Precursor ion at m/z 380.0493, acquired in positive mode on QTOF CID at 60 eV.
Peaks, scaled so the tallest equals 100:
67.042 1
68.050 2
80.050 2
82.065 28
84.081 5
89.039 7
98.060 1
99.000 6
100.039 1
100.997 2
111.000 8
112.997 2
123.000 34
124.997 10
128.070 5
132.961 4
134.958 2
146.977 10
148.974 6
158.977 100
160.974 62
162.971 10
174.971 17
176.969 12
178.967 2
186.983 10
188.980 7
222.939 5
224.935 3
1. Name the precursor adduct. [M+H]+
2. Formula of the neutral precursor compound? C15H19Cl2NO4S
3. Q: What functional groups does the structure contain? ester, sulfonamide, benzene ring, piperidine, aryl chloride
4. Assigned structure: CCOC(=O)C1CCN(S(=O)(=O)c2cc(C)c(Cl)cc2Cl)CC1
